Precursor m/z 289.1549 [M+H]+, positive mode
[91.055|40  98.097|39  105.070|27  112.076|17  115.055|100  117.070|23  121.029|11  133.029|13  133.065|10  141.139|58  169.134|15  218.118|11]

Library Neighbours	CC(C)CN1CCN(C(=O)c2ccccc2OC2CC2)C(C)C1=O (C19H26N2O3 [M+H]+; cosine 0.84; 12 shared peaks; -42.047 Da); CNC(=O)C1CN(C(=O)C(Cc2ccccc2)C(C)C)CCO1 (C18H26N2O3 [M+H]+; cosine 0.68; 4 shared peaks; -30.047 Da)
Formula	C16H20N2O3
Groups	amide; lactam; benzene ring; piperazine
Smiles	CC1C(=O)N(C)CCN1C(=O)c1ccccc1OC1CC1
Instrument	Bruker timsTOF Pro 2
Collision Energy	40 eV
Ccs	166.4
